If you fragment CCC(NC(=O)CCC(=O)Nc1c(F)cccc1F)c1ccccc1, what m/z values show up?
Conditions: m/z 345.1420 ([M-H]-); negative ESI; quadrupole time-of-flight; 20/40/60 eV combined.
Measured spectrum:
strong (>30%): 128.0321 [C6H4F2N-] 216.1033 [C13H14NO2-] 325.1368 [C19H18FN2O2-]
medium (5-30%): 88.0192 [C6H2N-] 125.0287 136.0207 [C7H3FNO-]
weak (<5%): 108.0257 [C6H3FN-] 188.1080 [C12H14NO-] 206.0502 [C10H7FN2O2-] 345.1426 [C19H19F2N2O2-]
